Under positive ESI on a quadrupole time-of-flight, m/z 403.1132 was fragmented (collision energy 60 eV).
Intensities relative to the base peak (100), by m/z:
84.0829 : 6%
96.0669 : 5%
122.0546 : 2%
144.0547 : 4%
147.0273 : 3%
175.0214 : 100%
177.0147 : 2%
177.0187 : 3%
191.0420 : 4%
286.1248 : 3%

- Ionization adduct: [M+Na]+
- Exact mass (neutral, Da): 380.1228
- What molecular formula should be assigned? C18H24N2O3S2
- Degree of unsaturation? 8
- What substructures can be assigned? amide, sulfonamide, benzene ring, piperidine, thiophene
- Give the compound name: N-{2-[1-(5-methyl-1-benzothiophene-2-carbonyl)piperidin-2-yl]ethyl}methanesulfonamide
- Give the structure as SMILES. Cc1ccc2sc(C(=O)N3CCCCC3CCNS(C)(=O)=O)cc2c1
